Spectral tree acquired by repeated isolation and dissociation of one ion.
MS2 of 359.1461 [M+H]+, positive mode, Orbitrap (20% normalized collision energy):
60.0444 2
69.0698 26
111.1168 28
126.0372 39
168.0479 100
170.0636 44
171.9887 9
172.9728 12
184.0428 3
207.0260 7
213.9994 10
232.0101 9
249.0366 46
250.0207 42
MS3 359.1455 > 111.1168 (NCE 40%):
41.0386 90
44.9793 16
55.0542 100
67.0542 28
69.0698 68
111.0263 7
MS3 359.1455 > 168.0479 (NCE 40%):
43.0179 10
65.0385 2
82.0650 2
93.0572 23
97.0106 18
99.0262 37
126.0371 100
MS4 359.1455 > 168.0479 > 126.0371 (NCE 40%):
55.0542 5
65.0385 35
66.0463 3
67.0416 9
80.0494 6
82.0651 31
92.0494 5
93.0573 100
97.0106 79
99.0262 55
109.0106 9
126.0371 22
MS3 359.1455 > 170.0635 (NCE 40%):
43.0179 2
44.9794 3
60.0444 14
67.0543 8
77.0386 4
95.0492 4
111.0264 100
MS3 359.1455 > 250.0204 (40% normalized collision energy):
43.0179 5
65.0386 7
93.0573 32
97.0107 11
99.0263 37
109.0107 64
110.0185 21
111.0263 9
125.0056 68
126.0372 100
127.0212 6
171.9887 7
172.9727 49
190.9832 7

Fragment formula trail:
C16H27N2O3S2+ -(C8H12N2O3S2)-> C8H15+
C16H27N2O3S2+ -(C8H17NO2S)-> C8H10NOS+ -(C2H2O)-> C6H8NS+
C16H27N2O3S2+ -(C8H15NO2S)-> C8H12NOS+
- Elemental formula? C16H26N2O3S2
- Connectivity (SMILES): CC(=O)NCCc1ccc(S(=O)(=O)NC2CCCCCCC2)s1
